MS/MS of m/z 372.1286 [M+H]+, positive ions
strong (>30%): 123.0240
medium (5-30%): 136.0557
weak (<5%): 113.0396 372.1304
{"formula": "C18H18FN5OS", "precursor_ion": "C18H19FN5OS+", "fragments": "136.0557 C8H7FN+, 123.0240 C7H4FO+", "class": "Benzoic acids and derivatives", "smiles": "CC(C)Nc1cc(-c2csc(N(C)C(=O)c3ccc(F)cc3)n2)ncn1", "name": "FITM", "instrument": "Orbitrap ID-X", "collision_energy": "45% (normalized)"}
